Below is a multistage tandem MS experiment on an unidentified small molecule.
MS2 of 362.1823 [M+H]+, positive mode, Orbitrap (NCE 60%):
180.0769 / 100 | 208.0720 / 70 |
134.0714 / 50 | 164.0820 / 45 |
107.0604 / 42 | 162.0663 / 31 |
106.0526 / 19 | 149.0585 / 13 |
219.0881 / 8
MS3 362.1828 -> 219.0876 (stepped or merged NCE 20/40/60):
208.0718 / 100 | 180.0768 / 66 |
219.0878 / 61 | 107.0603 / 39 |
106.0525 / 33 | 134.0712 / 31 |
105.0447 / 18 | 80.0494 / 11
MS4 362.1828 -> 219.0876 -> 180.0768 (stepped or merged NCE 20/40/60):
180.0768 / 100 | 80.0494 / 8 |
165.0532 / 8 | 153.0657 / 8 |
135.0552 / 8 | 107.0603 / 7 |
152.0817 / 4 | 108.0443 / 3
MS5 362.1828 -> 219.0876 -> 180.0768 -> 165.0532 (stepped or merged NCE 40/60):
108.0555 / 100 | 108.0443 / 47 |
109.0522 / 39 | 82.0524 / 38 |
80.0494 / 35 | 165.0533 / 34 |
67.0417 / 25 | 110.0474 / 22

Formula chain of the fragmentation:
C17H24N5O4+ -(C7H13NO2)-> C10H11N4O2+ -(C2HN)-> C8H10N3O2+ -(CH3)-> C7H7N3O2+
- Molecular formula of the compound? C17H23N5O4
- SMILES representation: Cn1[nH]c(=O)c2c(C(=O)N3CCC(NC(=O)OCC)CC3)cc(C)nc21
